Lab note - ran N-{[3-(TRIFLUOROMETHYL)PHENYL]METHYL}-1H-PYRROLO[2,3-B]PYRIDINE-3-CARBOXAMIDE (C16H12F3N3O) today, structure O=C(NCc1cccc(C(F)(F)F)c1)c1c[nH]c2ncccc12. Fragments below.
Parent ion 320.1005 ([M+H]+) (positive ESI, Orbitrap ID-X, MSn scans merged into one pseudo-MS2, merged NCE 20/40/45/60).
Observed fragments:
63.0228 51
65.0385 240
90.0337 64
92.0494 137
109.0447 144
117.0447 107
118.0524 47
119.0603 855
145.0396 216
147.0552 299
159.0416 237
320.1005 999
